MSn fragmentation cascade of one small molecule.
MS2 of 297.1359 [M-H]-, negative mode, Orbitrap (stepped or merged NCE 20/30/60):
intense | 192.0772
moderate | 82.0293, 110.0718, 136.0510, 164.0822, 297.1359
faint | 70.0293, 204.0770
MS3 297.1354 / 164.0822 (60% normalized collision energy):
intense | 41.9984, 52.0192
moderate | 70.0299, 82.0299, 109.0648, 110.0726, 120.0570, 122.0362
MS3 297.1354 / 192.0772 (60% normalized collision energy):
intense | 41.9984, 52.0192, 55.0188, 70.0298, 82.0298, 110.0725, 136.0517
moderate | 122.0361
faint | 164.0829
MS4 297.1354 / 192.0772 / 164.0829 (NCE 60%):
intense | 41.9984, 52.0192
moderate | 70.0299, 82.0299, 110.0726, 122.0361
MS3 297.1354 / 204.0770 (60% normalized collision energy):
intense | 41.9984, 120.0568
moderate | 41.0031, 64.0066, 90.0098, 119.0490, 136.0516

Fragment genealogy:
C16H17N4O2-, minus C8H7NO gives C8H10N3O-
C16H17N4O2-, minus C7H7N gives C9H10N3O2-, minus CO gives C8H10N3O-
C16H17N4O2-, minus C6H7N gives C10H10N3O2-
FORMULA	C16H18N4O2
SMILES	Cc1n[nH]c(C)c1NC(=O)C1CC(=O)N(c2ccccc2)C1
